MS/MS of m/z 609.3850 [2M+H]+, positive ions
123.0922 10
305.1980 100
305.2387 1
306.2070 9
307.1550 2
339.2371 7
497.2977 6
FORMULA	C16H24N4O2
SMILES	Cn1nc(C2CC2)cc1CNC(=O)C12CNCC1CCOC2
INSTRUMENT	Bruker timsTOF Pro 2
COLLISION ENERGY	20 eV
CCS	236.1
